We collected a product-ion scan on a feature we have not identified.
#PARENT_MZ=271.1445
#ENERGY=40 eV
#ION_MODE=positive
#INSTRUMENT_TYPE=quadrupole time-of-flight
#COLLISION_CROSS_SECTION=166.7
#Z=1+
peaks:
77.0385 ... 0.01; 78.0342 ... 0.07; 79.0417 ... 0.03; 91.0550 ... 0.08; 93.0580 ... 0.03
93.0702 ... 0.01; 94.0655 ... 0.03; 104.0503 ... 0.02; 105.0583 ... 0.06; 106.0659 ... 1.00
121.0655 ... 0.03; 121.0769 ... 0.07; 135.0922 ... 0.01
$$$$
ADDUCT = [M+H]+
FORMULA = C16H18N2O2
RDBE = 9
GROUPS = amide, benzene ring, pyridine
SMILES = Cc1ccccc1OCC(=O)NCCc1ccccn1
